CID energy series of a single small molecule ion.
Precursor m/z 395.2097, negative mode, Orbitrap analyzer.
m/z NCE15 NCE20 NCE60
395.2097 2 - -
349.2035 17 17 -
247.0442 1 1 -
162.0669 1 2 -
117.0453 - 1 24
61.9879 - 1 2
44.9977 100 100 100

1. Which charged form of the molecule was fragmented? [M+HCOO]-
2. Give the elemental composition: C21H26N4O
3. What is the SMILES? CC(C)(C)C(N)C(=O)NCc1cccc(Cn2cnc3ccccc32)c1
